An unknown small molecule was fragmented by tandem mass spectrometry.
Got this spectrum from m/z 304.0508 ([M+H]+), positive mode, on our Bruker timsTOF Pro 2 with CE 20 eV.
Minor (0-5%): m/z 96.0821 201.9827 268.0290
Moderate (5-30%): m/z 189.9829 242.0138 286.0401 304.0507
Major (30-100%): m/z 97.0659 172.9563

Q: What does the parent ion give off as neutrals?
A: H2O (water) to 286.0401, H4O2 (two waters) to 268.0290
Q: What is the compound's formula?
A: C13H15Cl2NO3
Q: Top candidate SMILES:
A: CC1OCCC1(O)CNC(=O)c1cc(Cl)ccc1Cl
